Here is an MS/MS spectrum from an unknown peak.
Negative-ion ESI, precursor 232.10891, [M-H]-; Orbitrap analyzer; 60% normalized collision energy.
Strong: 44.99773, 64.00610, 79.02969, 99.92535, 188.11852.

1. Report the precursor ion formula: C12H14N3O2-
2. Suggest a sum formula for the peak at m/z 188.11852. C11H14N3-
3. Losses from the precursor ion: CO2 (carbon dioxide) to 188.11852
4. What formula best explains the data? C12H15N3O2
5. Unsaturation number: 7
6. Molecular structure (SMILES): c12cc(C(=O)O)cnc1n(C)nc2C(C)(C)C
